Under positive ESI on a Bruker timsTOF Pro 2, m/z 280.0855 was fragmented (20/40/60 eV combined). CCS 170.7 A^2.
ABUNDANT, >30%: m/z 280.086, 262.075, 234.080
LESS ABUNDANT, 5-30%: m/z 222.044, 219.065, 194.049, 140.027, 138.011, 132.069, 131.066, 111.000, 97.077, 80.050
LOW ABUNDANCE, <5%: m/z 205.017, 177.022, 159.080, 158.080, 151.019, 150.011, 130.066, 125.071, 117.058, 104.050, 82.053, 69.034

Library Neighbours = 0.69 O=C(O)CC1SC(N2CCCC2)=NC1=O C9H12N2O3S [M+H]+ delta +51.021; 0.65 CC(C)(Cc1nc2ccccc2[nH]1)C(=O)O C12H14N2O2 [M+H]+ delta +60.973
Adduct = [M+H]+
Candidate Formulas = C13H14ClN3O2 (+2.8 ppm), C6H16F3N5S2 (-6.1 ppm), C10H18ClN3O2S (-9.3 ppm); 31 CHNOPSFCl formulas within 10 ppm
Formula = C13H14ClN3O2
Smiles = CC(C)(O)C(=O)Nc1cnn(-c2ccc(Cl)cc2)c1
